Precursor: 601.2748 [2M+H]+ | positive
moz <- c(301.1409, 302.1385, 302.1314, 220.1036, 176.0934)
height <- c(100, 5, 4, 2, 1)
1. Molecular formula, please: C14H16N6O2
2. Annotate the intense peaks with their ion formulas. 301.1409 C14H17N6O2+
3. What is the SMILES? C(C(=O)NCc1ccco1)c1c(C)nc2nc(N)nn2c1C
4. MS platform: Bruker timsTOF Pro 2
5. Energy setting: 40 eV
6. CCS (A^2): 261.5
